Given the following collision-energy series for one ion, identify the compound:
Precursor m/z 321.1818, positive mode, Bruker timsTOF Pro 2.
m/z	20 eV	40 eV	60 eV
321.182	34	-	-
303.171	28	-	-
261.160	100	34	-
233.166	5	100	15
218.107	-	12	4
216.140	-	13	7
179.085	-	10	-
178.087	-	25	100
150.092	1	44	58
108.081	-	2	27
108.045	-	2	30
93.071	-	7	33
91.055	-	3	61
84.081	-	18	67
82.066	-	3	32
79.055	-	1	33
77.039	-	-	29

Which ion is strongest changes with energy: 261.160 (C15H21N2O2+) at the low end, 178.087 (C10H12NO2+) at the high end.
Question: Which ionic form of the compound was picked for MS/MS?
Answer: [M+H]+
Question: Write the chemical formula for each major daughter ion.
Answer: 303.171 C17H23N2O3+, 261.160 C15H21N2O2+, 233.166 C14H21N2O+, 218.107 C12H14N2O2+, 178.087 C10H12NO2+, 150.092 C9H12NO+, 108.081 C7H10N+, 108.045 C6H6NO+
Question: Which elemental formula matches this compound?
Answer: C17H24N2O4
Question: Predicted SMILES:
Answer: n1oc2c(c1C(=O)N1CCCCC1CC(=O)O)CC(C)(C)CC2
Question: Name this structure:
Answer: 2-[1-(5,5-dimethyl-4,5,6,7-tetrahydro-1,2-benzoxazole-3-carbonyl)piperidin-2-yl]acetic acid
